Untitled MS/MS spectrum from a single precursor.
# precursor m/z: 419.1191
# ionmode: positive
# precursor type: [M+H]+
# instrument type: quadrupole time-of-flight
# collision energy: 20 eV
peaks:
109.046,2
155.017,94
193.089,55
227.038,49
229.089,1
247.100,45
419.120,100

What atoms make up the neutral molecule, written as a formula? C19H19FN4O4S. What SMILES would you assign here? COc1ccc(S(=O)(=O)CCC(=O)Nc2ncn(Cc3cccc(F)c3)n2)cc1. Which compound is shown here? N-{1-[(3-fluorophenyl)methyl]-1H-1,2,4-triazol-3-yl}-3-(4-methoxybenzenesulfonyl)propanamide.
